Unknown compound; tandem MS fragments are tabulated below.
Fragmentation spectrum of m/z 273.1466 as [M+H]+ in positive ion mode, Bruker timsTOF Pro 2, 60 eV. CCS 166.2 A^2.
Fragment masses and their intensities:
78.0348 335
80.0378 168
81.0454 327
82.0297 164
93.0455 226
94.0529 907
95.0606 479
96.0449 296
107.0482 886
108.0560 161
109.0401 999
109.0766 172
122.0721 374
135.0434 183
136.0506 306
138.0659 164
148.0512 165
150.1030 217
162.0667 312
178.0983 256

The [M+H]+ assignment implies a neutral mass of 273.1466 - 1.0073 = 272.1393 Da.
There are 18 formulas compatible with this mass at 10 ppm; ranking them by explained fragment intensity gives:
C13H16N6O +2.8 ppm, 100%
C10H17FN6O2 -1.4 ppm, 93%
C11H21N4O2P -3.3 ppm, 93%
C10H20N6OS -9.6 ppm, 93%
Fragment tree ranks C13H16N6O first (+2.8 ppm, RDBE 9).
So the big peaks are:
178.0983 C9H12N3O+, loss of C4H5N3
162.0667 C8H8N3O+, loss of C5H9N3
150.1030 C8H12N3+, loss of C5H5N3O
136.0506 C6H6N3O+, loss of C7H11N3
122.0721 C6H8N3+, loss of C7H9N3O
109.0401 C5H5N2O+, loss of C8H12N4
93.0455 C5H5N2+, loss of C8H12N4O
81.0454 C4H5N2+, loss of C9H12N4O
80.0378 C4H4N2+, loss of C9H13N4O
Structure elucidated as c1cc(N2CCN(c3nccc(OC)n3)CC2)cnn1; its formula is C13H16N6O.
